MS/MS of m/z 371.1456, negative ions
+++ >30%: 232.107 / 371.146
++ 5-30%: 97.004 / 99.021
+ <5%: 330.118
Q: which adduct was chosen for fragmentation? [M-H]-. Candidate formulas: C18H29O4PS (+1.2 ppm), C15H19F3N6O2 (+1.9 ppm), C15H33O4PS2 (-7.8 ppm); 94 CHNOPSFCl formulas within 10 ppm. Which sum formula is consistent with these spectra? C15H19F3N6O2. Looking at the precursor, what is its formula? C15H18F3N6O2-. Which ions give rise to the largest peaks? 330.118 C13H15F3N5O2-, 232.107 C10H13F3N3-. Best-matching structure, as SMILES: CN(CC1CCc2nc(C(F)(F)F)cn2C1)C(=O)NCc1nc(C)no1. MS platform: Bruker timsTOF Pro 2. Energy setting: 20 eV. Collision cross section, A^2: 186.2.
